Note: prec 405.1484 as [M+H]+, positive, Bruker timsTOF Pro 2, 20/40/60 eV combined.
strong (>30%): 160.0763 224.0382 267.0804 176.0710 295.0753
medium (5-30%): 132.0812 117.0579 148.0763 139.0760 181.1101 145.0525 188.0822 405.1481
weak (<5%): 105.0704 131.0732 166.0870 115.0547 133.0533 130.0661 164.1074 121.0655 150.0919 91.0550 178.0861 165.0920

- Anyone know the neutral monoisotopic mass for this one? 404.1406
- Which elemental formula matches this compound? C20H24N2O5S
- Exercise: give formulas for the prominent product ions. 295.0753 C13H15N2O4S+, 224.0382 C10H10NO3S+, 160.0763 C10H10NO+, 132.0812 C9H10N+, 117.0579 C8H7N+
- SMILES: CCc1ccc(C2COCCN2S(=O)(=O)c2ccc3c(c2)C(C)(C)C(=O)N3)o1
